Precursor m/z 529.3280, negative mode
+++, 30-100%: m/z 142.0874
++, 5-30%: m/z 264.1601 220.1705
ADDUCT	[2M-H]-
NEUTRAL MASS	265.1678
FORMULA	C15H23NO3
PRECURSOR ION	C30H45N2O6-
FRAGMENTS	264.1601 C15H22NO3-, 220.1705 C14H22NO-, 142.0874 C7H12NO2-
SMILES	CC1CCC(C(=O)O)CN1C(=O)CC1=CCCCC1
INSTRUMENT	Bruker timsTOF Pro 2
COLLISION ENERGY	60 eV
CCS	232.3
